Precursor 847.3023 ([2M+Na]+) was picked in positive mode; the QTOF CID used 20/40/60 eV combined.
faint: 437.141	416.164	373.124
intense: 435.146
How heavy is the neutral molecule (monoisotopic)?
412.1554
Formula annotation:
C23H25ClN2O3
